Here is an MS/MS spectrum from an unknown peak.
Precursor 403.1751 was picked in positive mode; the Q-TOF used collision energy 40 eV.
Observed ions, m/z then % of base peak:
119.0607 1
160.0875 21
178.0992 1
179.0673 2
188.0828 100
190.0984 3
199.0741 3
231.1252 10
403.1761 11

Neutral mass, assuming [M+H]+: 403.1751 - 1.0073 = 402.1678 Da.
Of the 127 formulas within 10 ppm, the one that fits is C21H21F3N4O (+2.7 ppm, RDBE 12).
Fragment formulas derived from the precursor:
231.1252 C12H15N4O+, loss of C9H7F3
190.0984 C10H12N3O+, loss of C11H10F3N
188.0828 C10H10N3O+, loss of C11H12F3N
Fragment-to-structure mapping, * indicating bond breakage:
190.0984 *C(=O)c1cc2c(C)nn(C)c2nc1C
188.0828 *C(=O)c1cc2c(C)nn(C)c2nc1C
Confirmed: Cc1nc2c(cc1C(=O)NC1CC(c3ccc(C(F)(F)F)cc3)C1)c(C)nn2C (C21H21F3N4O).
